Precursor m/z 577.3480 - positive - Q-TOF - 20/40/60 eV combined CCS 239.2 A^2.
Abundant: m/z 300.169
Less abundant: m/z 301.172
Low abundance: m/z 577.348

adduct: [2M+Na]+
formula: C15H23N3O2
